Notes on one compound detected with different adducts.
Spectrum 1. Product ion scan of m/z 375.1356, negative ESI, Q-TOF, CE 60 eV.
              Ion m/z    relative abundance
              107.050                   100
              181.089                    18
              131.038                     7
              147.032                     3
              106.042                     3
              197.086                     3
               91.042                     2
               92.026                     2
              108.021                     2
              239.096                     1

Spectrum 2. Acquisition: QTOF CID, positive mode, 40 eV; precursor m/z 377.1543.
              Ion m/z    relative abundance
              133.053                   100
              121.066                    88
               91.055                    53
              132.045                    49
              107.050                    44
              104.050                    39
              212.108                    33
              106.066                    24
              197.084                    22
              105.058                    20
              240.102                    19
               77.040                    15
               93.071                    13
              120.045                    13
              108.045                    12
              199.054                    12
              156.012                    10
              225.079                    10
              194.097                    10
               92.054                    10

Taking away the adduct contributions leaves 376.1429 from 375.1356 as [M-H]-, 376.1470 from 377.1543 as [M+H]+.
formula: C19H24N2O4S
fragments: from the [M+H]+ precursor, 133.053 C8H7NO+, 132.045 C8H6NO+, 121.066 C8H9O+, 107.050 C7H7O+, 91.055 C7H7+
smiles: C(Oc1ccccc1C)C(=O)Nc1ccc(S(=O)(=O)N(C)C(C)C)cc1
